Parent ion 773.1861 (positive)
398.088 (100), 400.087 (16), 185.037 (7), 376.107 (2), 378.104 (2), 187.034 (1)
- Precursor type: [2M+Na]+
- Exact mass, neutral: 375.0986
- What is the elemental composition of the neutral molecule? C18H18ClN3O4
- Name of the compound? 3-{3-[(2-chloro-3,4-dimethoxyphenyl)methyl]-1,2,4-oxadiazol-5-yl}-4,5,6,7-tetrahydro-1,2-benzoxazole
- Structure, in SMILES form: COc1ccc(Cc2noc(-c3noc4c3CCCC4)n2)c(Cl)c1OC
- MS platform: Bruker timsTOF Pro 2
- Collision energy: 20/40/60 eV combined
- Collision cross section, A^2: 254.2
